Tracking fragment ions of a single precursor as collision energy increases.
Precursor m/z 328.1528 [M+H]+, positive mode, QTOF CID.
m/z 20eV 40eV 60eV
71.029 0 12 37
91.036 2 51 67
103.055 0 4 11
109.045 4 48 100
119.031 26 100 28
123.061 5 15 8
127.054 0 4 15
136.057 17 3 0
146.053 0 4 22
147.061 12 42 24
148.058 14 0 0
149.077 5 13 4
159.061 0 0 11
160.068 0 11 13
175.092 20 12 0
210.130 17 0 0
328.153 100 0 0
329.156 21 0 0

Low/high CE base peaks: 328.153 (C17H21F3NO2+) / 109.045 (C7H6F+).
Question: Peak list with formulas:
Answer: 175.092 C12H12F+; 160.068 C11H9F+; 159.061 C11H8F+; 148.058 C6H8F2NO+; 147.061 C10H8F+; 146.053 C10H7F+; 136.057 C5H8F2NO+; 127.054 C10H7+
Question: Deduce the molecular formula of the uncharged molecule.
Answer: C17H20F3NO2
Question: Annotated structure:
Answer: O=C(NCC1(c2cccc(F)c2)CCOCC1)C1CC1C(F)F
